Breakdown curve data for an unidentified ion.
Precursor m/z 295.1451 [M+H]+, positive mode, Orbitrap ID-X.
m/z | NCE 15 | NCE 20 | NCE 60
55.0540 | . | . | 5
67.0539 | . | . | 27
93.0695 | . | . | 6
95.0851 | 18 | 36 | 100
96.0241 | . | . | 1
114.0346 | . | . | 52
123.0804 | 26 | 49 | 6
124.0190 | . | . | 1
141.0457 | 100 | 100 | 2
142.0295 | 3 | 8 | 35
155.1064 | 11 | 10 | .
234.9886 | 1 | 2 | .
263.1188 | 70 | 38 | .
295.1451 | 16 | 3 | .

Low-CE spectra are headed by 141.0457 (C6H6FN2O+); high-CE spectra are headed by 95.0851 (C7H11+).
Question: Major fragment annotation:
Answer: 263.1188 C14H16FN2O2+; 155.1064 C9H15O2+; 141.0457 C6H6FN2O+; 123.0804 C8H11O+; 95.0851 C7H11+; 67.0539 C5H7+
Question: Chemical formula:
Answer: C15H19FN2O3
Question: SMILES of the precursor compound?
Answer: COC(=O)C1CCCCC1(C)NC(=O)c1ccc(F)cn1
